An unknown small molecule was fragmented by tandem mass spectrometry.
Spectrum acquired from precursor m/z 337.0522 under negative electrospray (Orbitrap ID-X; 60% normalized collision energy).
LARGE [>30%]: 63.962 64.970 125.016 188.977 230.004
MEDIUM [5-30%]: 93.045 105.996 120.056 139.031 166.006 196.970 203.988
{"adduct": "[M-H]-", "formula": "C14H15ClN4O2S", "groups": "aniline nitrogen; sulfonamide; benzene ring; aryl chloride", "smiles": "c1(Cl)cc(S(=O)(=O)NC2CN(c3cnccn3)C2)ccc1C", "name": "3-chloro-4-methyl-N-[1-(pyrazin-2-yl)azetidin-3-yl]benzene-1-sulfonamide"}
